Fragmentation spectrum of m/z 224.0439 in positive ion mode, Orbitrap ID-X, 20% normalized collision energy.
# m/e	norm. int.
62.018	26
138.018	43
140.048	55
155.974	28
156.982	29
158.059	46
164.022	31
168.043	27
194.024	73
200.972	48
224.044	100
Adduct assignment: [M+Na]+. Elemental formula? C7H8FN3O3. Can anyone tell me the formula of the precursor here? C7H8FN3NaO3+. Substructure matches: carboxylic acid. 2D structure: O=C(O)c1cn(C2COCC2F)nn1.
